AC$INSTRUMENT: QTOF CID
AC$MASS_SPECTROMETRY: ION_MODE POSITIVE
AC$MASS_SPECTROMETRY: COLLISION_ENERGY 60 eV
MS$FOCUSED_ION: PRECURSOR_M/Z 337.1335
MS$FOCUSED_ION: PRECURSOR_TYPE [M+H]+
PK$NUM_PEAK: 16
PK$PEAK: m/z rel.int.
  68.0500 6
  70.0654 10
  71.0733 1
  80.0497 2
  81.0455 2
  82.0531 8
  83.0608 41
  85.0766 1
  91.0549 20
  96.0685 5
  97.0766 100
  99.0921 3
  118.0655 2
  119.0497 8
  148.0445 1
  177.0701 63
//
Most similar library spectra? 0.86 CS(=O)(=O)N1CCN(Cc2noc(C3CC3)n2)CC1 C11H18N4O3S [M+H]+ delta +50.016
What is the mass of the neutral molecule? 336.1256
Formula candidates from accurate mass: C15H20N4O3S (+1.8 ppm), C11H19F2N6O2P (-3.8 ppm), C10H21ClN8OS (+4.4 ppm), C17H21ClN2O3 (+6.4 ppm), C12H24N4O3S2 (-8.2 ppm); 66 CHNOPSFCl formulas within 10 ppm
Molecular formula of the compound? C15H20N4O3S
Best-matching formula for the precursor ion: C15H21N4O3S+
Annotate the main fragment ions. 97.0766 C5H9N2+; 91.0549 C7H7+; 83.0608 C4H7N2+
Which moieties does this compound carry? tertiary amine; sulfonamide; benzene ring; piperazine
Top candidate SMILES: Cc1cccc(-c2nc(CN3CCN(S(C)(=O)=O)CC3)no2)c1
